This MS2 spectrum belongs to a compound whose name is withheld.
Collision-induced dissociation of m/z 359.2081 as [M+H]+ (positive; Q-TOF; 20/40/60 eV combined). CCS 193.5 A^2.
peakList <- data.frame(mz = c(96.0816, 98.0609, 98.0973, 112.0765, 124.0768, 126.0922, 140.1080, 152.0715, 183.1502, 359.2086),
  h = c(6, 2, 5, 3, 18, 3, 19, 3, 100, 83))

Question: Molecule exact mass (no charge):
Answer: 358.2005
Question: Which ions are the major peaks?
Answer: 183.1502 C10H19N2O+; 140.1080 C8H14NO+; 124.0768 C7H10NO+; 112.0765 C6H10NO+; 98.0973 C6H12N+; 96.0816 C6H10N+
Question: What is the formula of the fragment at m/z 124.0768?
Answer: C7H10NO+
Question: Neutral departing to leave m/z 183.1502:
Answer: C9H8N2O2
Question: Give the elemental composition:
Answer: C19H26N4O3
Question: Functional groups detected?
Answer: amide; lactam; tertiary amine; benzene ring; piperidine
Question: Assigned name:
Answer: 1-[2-oxo-2-(3-oxo-1,2,3,4-tetrahydroquinoxalin-1-yl)ethyl]-N-propylpiperidine-3-carboxamide
Question: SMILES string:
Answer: CCCNC(=O)C1CCCN(CC(=O)N2CC(=O)Nc3ccccc32)C1
